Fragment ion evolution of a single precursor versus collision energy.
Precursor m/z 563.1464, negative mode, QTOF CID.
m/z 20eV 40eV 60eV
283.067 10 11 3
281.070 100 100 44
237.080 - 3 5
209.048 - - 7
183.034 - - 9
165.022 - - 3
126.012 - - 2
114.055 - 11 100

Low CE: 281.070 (C13H14ClN2O3-) most intense. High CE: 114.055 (C5H8NO2-) most intense.
Question: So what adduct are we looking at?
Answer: [2M-H]-
Question: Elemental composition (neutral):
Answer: C13H15ClN2O3
Question: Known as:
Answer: (1s,3s)-3-{2-[(2-chlorophenyl)amino]acetamido}cyclobutane-1-carboxylic acid
Question: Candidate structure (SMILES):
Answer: O=C(CNc1ccccc1Cl)NC1CC(C(=O)O)C1
